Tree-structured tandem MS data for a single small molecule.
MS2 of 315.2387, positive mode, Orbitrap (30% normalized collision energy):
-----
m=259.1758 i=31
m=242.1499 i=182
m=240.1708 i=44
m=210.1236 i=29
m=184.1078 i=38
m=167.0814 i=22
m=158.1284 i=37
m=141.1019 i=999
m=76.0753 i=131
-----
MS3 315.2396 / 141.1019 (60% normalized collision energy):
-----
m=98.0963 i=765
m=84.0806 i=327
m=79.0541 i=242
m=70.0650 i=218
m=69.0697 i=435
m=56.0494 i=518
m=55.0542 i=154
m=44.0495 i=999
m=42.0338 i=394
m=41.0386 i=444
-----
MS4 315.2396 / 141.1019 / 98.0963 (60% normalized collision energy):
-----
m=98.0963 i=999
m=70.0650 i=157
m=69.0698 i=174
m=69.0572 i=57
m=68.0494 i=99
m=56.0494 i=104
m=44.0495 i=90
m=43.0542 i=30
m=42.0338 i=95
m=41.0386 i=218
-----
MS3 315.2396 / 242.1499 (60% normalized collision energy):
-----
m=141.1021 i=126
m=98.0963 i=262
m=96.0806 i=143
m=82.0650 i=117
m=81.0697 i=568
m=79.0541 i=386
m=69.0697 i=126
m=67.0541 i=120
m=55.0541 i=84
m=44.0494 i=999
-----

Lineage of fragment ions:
C15H31N4O3+, minus C8H18N2O2 gives C7H13N2O+, minus CHNO gives C6H12N+
C15H31N4O3+, minus C4H11N gives C11H20N3O3+
adduct	[M+H]+
formula	C15H30N4O3
smiles	COCCNC(=O)NCC1CCN(C(=O)NC(C)(C)C)CC1
